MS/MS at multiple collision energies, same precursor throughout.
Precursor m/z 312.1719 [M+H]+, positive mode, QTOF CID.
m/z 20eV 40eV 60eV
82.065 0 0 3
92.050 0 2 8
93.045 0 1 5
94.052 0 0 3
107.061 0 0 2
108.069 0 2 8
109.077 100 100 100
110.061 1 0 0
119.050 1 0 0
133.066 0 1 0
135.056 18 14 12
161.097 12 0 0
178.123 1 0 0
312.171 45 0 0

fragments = 161.097 C11H13O+, 135.056 C7H7N2O+, 109.077 C6H9N2+
formula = C18H21N3O2
smiles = Cc1cnccc1NC(=O)NCc1ccccc1OC1CCC1
